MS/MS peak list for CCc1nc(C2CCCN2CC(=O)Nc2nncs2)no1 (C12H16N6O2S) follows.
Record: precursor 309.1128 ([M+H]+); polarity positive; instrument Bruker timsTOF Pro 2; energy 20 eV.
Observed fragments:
strong (>30%): 211.066 [C8H11N4OS+]
medium (5-30%): 110.060 [C6H8NO+] 180.114 [C9H14N3O+] 309.113 [C12H17N6O2S+]
weak (<5%): 82.065 [C5H8N+]
